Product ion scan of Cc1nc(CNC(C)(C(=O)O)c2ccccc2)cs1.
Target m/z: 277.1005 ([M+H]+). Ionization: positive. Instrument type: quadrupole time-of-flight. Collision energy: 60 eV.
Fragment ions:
MZ        Height    annotation
103.055   100       C8H7+
70.996    52
77.040    45        C6H5+
112.022   37        C5H6NS+
79.055    4         C6H7+
102.047   2         C8H6+
91.055    2         C7H7+
Ion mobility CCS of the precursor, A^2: 162.7
